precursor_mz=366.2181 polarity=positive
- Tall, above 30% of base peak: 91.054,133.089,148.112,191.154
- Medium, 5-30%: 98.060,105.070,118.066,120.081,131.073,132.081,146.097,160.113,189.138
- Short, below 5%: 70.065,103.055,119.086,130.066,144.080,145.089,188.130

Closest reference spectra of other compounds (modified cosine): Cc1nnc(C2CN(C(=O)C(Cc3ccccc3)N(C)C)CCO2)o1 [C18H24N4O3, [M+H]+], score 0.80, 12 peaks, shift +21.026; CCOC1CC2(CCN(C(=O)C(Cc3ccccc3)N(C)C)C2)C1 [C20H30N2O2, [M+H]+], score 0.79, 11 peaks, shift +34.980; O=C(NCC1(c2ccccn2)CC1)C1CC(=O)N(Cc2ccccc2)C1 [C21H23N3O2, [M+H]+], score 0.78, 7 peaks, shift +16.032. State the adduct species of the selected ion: [M+H]+. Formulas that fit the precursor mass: C22H27N3O2 (+1.4 ppm), C19H28FN3O3 (-1.8 ppm), C14H31N5O4S (+3.1 ppm), C19H31N3O2S (-7.9 ppm), C12H31N9S2 (-9.7 ppm); 35 CHNOPSFCl formulas within 10 ppm. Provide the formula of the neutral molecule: C22H27N3O2. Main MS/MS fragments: 191.154 C12H19N2+; 148.112 C10H14N+; 146.097 C10H12N+; 133.089 C9H11N+; 132.081 C9H10N+; 131.073 C9H9N+; 120.081 C8H10N+; 91.054 C7H7+. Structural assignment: Cc1cccc(N2CCN(C(=O)CNC(=O)Cc3ccccc3)CC2)c1C. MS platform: Bruker timsTOF Pro 2. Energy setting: 60 eV. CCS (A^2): 187.4.
